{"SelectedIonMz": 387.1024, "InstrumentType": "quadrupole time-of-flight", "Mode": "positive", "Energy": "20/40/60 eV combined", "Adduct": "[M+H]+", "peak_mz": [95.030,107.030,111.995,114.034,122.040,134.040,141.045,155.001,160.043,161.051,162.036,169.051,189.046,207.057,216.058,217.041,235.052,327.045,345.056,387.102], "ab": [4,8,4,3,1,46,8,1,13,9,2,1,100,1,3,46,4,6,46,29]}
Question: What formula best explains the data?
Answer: C19H16ClFN4O2
Question: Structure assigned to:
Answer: N-(5-chloropyridin-2-yl)-1-(4-fluorophenyl)-4-oxo-N-(propan-2-yl)-1,4-dihydropyridazine-3-carboxamide
Question: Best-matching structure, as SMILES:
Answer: CC(C)N(C(=O)c1nn(-c2ccc(F)cc2)ccc1=O)c1ccc(Cl)cn1
